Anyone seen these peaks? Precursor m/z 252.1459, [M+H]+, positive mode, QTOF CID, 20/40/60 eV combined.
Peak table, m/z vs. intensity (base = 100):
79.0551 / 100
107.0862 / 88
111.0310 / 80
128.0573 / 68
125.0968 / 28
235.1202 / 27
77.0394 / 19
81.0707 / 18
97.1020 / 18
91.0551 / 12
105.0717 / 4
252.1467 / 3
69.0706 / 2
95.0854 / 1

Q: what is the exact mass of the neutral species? 251.1382. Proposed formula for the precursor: C11H18N5O2+. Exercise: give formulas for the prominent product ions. 235.1202 C11H15N4O2+; 128.0573 C3H6N5O+; 125.0968 C8H13O+; 111.0310 C3H3N4O+; 107.0862 C8H11+; 81.0707 C6H9+; 79.0551 C6H7+; 77.0394 C6H5+. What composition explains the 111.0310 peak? C3H3N4O+. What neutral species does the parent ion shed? H3N (ammonia) to 235.1202. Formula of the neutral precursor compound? C11H17N5O2. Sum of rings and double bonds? 6. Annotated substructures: amide. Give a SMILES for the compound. NC(=O)c1n[nH]nc1NC(=O)CCC1CCCC1.
